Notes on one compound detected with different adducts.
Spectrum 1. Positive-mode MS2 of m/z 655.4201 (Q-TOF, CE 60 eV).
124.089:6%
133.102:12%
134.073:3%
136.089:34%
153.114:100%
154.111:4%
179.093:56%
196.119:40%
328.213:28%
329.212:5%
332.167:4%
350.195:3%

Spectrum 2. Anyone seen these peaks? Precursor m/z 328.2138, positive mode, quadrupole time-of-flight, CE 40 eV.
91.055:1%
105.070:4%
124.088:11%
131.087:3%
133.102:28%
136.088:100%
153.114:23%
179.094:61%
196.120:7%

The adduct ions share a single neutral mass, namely 327.2064 from 655.4201 as [2M+H]+, 327.2065 from 328.2138 as [M+H]+.
formula: C18H25N5O
fragments: from the [2M+H]+ precursor, 328.213 C18H26N5O+; 196.119 C8H14N5O+; 179.093 C8H11N4O+; 153.114 C7H13N4+; 136.089 C7H10N3+
smiles: Cc1cc(C)cc(C(C)NC(=O)NCc2nnc3n2CCCC3)c1
